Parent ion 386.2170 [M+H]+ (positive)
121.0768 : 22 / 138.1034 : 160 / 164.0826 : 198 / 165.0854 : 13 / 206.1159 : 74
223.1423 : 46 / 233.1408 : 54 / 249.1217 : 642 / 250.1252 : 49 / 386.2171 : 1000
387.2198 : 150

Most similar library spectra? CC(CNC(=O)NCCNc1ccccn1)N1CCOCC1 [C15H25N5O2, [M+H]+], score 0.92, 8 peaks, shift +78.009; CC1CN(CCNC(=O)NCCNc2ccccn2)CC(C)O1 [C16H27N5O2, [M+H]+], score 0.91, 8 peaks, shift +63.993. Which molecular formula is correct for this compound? C18H26F3N5O. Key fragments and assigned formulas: 249.1217 C11H16F3N2O+; 206.1159 C10H15F3N+; 164.0826 C8H10N3O+. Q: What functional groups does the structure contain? tertiary amine; urea; piperidine; trifluoromethyl. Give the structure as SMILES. Cc1cncc(CCNC(=O)NC2CC(N3CCC(C(F)(F)F)CC3)C2)n1. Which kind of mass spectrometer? Bruker timsTOF Pro 2. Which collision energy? 20 eV. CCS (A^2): 189.6.
